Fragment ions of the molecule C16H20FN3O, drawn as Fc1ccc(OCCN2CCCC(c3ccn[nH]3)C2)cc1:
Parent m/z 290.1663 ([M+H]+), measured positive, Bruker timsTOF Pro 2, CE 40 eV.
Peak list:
**Major (>30%)** 119.061 120.069 [C7H8N2+] 135.092 [C8H11N2+] 208.114 [C12H15FNO+]
**Moderate (5-30%)** 81.045 [C4H5N2+] 96.081 [C6H10N+] 97.089 [C6H11N+] 107.061 [C6H7N2+] 108.069 [C6H8N2+] 134.084 [C8H10N2+] 178.134 [C10H16N3+] 290.167 [C16H21FN3O+]
